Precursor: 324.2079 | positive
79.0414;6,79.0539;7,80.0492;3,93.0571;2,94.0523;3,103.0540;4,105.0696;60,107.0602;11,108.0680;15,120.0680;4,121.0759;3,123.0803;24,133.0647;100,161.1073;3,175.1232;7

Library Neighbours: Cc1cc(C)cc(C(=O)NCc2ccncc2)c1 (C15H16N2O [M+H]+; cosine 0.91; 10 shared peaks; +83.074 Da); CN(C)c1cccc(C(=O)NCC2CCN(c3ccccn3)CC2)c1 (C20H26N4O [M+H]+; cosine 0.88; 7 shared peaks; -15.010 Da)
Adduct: [M+H]+
Candidate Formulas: C20H25N3O (+2.7 ppm), C10H26FN9S (-3.0 ppm), C19H30ClNO (-3.0 ppm); 9 CHNOPSFCl formulas within 5 ppm
Formula: C20H25N3O
Fragments: 133.0647 C9H9O+, 108.0680 C6H8N2+, 107.0602 C6H7N2+, 105.0696 C8H9+, 79.0539 C6H7+
Smiles: c1(N2CCC(CNC(=O)c3cc(C)ccc3C)CC2)ccncc1
Instrument: Orbitrap ID-X
Collision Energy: NCE 60
